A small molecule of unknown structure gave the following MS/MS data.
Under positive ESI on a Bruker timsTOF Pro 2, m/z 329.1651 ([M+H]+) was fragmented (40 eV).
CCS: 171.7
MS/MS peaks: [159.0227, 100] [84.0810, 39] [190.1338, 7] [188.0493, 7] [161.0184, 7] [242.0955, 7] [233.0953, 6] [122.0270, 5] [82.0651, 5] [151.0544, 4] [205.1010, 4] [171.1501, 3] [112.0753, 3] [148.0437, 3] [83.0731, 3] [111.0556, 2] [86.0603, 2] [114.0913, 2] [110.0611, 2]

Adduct [M+H]+ -> M = 329.1651 - 1.0073 = 328.1578 Da
41 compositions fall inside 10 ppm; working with C14H24N4O3S (+2.8 ppm; RDBE 5).
Explaining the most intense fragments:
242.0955 C10H16N3O2S+, loss of C4H9NO
233.0953 C9H17N2O3S+, loss of C5H8N2
205.1010 C8H17N2O2S+, loss of C6H8N2O
171.1501 C9H19N2O+, loss of C5H6N2O2S
122.0270 C3H8NO2S+, loss of C11H17N3O
112.0753 C6H10NO+, loss of C8H15N3O2S
84.0810 C5H10N+, loss of C9H15N3O3S; tetrahydropyridinium (piperidine type)
82.0651 C5H8N+, loss of C9H17N3O3S
Annotation: CCN(C)C(=O)C1CCCN(S(=O)(=O)c2c(C)n[nH]c2C)C1, C14H24N4O3S
